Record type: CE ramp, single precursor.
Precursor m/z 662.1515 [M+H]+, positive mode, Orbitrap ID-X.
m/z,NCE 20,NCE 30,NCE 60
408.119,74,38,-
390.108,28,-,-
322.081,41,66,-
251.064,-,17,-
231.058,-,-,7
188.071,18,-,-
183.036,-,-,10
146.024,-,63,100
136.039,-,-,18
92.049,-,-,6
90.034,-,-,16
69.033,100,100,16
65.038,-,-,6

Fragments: 183.036 C8H5F2N2O+; 90.034 C6H4N+; 69.033 C4H5O+
Formula: C32H23ClF3N7O4
Smiles: FC(F)(F)c1cc(NC(=O)Nc2cccc(-c3nc(-c4ccc(NC(=O)c5cccnc5)cc4Cl)no3)c2)ccc1NC(=O)C1CC1
Name: EGFR-IN-8
